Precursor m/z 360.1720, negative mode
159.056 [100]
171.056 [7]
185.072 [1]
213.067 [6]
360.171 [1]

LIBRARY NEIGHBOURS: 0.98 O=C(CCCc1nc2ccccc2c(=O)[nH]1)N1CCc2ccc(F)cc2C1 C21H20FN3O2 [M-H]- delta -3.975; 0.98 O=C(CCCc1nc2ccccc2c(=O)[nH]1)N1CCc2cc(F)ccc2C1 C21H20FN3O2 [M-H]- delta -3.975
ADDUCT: [M-H]-
CANDIDATE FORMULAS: C22H23N3O2 (+0.7 ppm), C16H28ClN3O4 (+6.8 ppm), C12H26F3N5O2S (+9.3 ppm); 56 CHNOPSFCl formulas within 10 ppm
FORMULA: C22H23N3O2
FRAGMENTS: 213.067 C12H9N2O2-; 171.056 C10H7N2O-; 159.056 C9H7N2O-
SMILES: Cc1cccc2c1CCN(C(=O)CCCc1nc3ccccc3c(=O)[nH]1)C2
NAME: 2-[4-(5-methyl-1,2,3,4-tetrahydroisoquinolin-2-yl)-4-oxobutyl]-3,4-dihydroquinazolin-4-one
INSTRUMENT: Bruker timsTOF Pro 2
COLLISION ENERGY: 40 eV
CCS: 190.5
